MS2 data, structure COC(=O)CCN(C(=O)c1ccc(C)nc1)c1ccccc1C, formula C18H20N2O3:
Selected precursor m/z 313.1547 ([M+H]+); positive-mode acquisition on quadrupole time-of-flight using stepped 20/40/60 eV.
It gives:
65.039 <4>
92.049 <52> <C6H6N+>
93.057 <21> <C6H7N+>
94.065 <8> <C6H8N+>
120.045 <71> <C7H6NO+>
122.060 <6> <C7H8NO+>
197.107 <6> <C13H13N2+>
209.107 <3> <C14H13N2+>
211.087 <3> <C13H11N2O+>
227.118 <10> <C14H15N2O+>
281.129 <2> <C17H17N2O2+>
313.155 <100> <C18H21N2O3+>
CCS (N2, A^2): 173.3
